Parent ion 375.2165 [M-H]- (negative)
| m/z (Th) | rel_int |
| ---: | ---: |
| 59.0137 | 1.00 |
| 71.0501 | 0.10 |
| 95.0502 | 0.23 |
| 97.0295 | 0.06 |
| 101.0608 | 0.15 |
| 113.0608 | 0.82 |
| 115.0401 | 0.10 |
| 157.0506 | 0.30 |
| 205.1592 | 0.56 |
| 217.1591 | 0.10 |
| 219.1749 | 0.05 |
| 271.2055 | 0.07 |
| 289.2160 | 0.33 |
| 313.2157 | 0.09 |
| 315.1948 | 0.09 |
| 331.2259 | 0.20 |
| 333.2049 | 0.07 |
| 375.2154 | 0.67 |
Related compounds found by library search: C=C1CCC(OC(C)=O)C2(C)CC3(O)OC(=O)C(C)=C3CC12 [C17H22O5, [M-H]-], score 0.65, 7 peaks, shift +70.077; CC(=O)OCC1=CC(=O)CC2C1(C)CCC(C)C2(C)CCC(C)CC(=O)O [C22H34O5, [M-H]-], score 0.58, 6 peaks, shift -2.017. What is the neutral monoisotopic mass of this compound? 376.2250. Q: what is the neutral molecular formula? C22H32O5. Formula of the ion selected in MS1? C22H31O5-. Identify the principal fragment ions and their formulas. 205.1592 C14H21O-, 113.0608 C6H9O2-, 59.0137 C2H3O2-. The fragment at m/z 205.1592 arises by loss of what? C8H10O4. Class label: Diterpenoids. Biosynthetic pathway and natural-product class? Terpenoids / Diterpenoids. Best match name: 16-Acetoxy-6-oxo-7,13-labdadien-15-oic acid. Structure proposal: CC(=O)OCC(=CC(=O)O)CCC1C(C)=CC(=O)C2C(C)(C)CCCC12C. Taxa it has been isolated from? Acritopappus confertus. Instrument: Orbitrap ID-X. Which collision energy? NCE 20%.
